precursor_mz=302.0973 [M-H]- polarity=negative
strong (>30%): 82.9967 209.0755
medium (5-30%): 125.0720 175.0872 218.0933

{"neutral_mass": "303.1041", "candidate_formulas": "C10H20F2NO5P (-0.5 ppm), C15H17N3O2S (+1.4 ppm), C10H20F3N3S2 (-1.6 ppm), C7H16ClF2N7O2 (+7.8 ppm); 45 CHNOPSFCl formulas within 10 ppm", "formula": "C15H17N3O2S", "fragments": "218.0933 C11H12N3O2-, 209.0755 C10H13N2OS-, 175.0872 C10H11N2O-, 125.0720 C6H9N2O-, 82.9967 C4H3S-", "smiles": "O=C(NC1CCN(C(=O)c2cc[nH]c2)CC1)c1ccsc1", "instrument": "Bruker timsTOF Pro 2", "collision_energy": "40 eV", "ccs": "169.4"}
